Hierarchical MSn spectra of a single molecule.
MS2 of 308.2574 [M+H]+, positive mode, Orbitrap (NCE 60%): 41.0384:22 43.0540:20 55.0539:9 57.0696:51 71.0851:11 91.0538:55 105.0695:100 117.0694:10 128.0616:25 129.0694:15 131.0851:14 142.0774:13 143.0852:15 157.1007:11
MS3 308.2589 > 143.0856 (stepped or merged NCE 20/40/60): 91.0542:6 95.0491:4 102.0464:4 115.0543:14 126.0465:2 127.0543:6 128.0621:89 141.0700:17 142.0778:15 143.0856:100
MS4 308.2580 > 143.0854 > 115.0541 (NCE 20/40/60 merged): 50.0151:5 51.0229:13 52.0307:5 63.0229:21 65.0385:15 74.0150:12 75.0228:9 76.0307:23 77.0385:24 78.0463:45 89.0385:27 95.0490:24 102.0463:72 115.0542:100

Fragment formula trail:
C19H34NO2+ -(C8H23NO2)-> C11H11+ -(C2H4)-> C9H7+
Formula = C19H33NO2
Name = Fingolimod
Smiles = CCCCCCCCc1ccc(CCC(N)(CO)CO)cc1
